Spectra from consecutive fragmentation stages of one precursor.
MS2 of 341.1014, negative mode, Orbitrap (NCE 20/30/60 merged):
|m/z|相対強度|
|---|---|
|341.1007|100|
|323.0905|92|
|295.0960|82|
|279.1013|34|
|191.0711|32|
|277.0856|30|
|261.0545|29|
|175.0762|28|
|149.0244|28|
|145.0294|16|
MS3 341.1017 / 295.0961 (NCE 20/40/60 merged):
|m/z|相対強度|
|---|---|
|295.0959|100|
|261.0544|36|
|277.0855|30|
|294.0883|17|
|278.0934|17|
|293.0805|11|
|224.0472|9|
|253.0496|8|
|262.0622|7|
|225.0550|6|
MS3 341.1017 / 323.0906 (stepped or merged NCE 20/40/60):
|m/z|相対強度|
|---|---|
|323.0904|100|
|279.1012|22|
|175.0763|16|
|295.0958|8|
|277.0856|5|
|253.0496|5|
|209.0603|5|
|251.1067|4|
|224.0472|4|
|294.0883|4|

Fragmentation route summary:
C19H17O6-, minus CH2O2 gives C18H15O4-
C19H17O6-, minus H2O gives C19H15O5-
Selected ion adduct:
[M-H]-
Provide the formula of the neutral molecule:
C19H18O6
Top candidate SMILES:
CC1CC(=O)C2=C(C1)C1OC1C1(O)C2C(=O)c2cccc(O)c2C1O
Which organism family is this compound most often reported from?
Streptomycetaceae
